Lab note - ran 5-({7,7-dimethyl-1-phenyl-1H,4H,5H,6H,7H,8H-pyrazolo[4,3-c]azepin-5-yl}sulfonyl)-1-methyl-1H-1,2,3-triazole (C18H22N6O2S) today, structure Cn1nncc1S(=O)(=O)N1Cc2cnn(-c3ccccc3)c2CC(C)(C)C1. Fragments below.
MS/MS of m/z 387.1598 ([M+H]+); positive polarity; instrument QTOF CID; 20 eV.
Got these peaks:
82.0407(5) C3H4N3+ / 171.0925(9) C11H11N2+ / 225.1394(2) C15H17N2+ / 242.1660(100) C15H20N3+ / 288.1172(25) C15H18N3OS+ / 289.1244(13) / 306.1282(7) C15H20N3O2S+ / 387.1606(87) C18H23N6O2S+.
